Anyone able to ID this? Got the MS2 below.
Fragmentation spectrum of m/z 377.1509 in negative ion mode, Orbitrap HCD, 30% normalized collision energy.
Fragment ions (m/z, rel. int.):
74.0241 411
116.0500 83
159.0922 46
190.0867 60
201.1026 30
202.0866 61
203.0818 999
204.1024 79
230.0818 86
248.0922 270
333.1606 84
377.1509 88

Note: [M-H]- assumed; M = 377.1509 + 1.0073 = 378.1582 Da.
My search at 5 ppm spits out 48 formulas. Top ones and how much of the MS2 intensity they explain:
C22H22N2O4 +0.6 ppm, 100%
C15H22N8O2S -1.2 ppm, 100%
C12H20F2N8O4 +1.6 ppm, 100%
Fragment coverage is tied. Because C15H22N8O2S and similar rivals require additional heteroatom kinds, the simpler C22H22N2O4 is chosen (+0.6 ppm; RDBE 13).
MS2 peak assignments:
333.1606 C21H21N2O2-, loss of carbon dioxide (CO2)
248.0922 C13H14NO4-, loss of C9H7N
230.0818 C13H12NO3-, loss of C9H9NO
204.1024 C12H14NO2-, loss of C10H7NO2
203.0818 C11H11N2O2-, loss of C11H10O2
202.0866 C12H12NO2-, loss of C10H9NO2
190.0867 C11H12NO2-, loss of C11H9NO2
116.0500 C8H6N-, loss of C14H15NO4
74.0241 C2H4NO2-, loss of C20H17NO2; glycinate
Cleaved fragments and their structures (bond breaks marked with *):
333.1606 *C(Cc1c[nH]c2ccccc12)NC(=O)CCc1ccc2c(c1)CCO2
248.0922 *C(NC(=O)CCc1ccc2c(c1)CCO2)C(=O)O
230.0818 *C(=O)C(*)NC(=O)CCc1ccc2c(c1)CCO2
204.1024 *C(*)NC(=O)CCc1ccc2c(c1)CCO2
Which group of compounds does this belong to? Organic acids and derivatives > Carboxylic acids and derivatives
Our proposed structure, O=C(O)C(Cc1c[nH]c2ccccc12)NC(=O)CCc1ccc2c(c1)CCO2, matches the formula C22H22N2O4.
